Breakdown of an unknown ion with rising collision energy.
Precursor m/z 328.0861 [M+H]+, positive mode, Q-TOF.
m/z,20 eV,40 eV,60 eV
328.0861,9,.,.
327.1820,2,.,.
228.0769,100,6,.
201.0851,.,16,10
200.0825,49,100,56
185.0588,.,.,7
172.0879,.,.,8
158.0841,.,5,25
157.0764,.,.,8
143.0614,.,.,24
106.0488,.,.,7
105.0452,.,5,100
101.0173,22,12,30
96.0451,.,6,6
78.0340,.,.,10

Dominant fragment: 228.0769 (C12H10N3O2+) at low energy, 105.0452 (C6H5N2+) at high energy.
Q: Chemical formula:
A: C15H13N5O2S
Q: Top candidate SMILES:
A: c1(=O)[nH]c(-c2cccnc2)nc(C)c1CC(=O)Nc1nccs1
